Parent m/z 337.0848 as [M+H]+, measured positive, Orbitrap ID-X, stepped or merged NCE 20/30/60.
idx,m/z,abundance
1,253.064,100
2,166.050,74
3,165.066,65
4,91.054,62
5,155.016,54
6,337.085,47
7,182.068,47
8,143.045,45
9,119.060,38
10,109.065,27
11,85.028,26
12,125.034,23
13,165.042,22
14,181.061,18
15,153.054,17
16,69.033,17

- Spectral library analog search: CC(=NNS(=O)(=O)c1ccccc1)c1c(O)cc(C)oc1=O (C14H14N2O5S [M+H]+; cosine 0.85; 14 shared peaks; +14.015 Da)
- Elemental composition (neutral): C15H16N2O5S
- Precursor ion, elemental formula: C15H17N2O5S+
- MS2 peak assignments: 253.064 C11H13N2O3S+; 182.068 C8H10N2O3+; 166.050 C8H8NO3+; 165.066 C8H9N2O2+; 165.042 C8H7NO3+; 155.016 C7H7O2S+; 109.065 C7H9O+; 91.054 C7H7+
- Loss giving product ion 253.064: C4H4O2
- Molecular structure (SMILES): CC(=O)c1c(NNS(=O)(=O)c2ccc(C)cc2)oc(C)cc1=O
